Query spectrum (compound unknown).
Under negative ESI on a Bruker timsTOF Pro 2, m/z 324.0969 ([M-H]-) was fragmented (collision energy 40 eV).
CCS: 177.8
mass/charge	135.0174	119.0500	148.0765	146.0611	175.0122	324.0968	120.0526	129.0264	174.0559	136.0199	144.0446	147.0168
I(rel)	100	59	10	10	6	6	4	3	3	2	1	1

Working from [M-H]-: M = 324.0969 + 1.0073 = 325.1042 Da.
Mass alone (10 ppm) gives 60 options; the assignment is C15H14F3N3O2, error +1.1 ppm, RDBE 9.
Can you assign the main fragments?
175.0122 C6H2F3N2O-, loss of C9H11NO
148.0765 C9H10NO-, loss of C6H3F3N2O
146.0611 C9H8NO-, loss of C6H5F3N2O
135.0174 C4H2F3N2-, loss of C11H11NO2
129.0264 C5H3F2N2-, loss of C10H10FNO2
119.0500 C8H7O-, loss of C7H6F3N3O
Likely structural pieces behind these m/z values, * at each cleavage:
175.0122 *C(=O)Cn1ccc(C(F)(F)F)n1
148.0765 *N1CCc2ccc(O)cc2C1
146.0611 *N1CCc2ccc(O)cc2C1
135.0174 *n1ccc(C(F)(F)F)n1
Output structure O=C(Cn1ccc(C(F)(F)F)n1)N1CCc2ccc(O)cc2C1, formula C15H14F3N3O2.
